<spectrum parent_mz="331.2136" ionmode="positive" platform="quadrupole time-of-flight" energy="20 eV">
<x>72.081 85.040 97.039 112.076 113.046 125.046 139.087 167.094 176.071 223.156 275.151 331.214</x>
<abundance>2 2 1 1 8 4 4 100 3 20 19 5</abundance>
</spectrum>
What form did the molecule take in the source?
[M+H]+
What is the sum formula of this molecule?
C18H26N4O2
Suggested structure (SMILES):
CCC(CNC(=O)c1cn(C(C)(C)C)nn1)Oc1cccc(C)c1
Compound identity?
1-tert-butyl-N-[2-(3-methylphenoxy)butyl]-1H-1,2,3-triazole-4-carboxamide
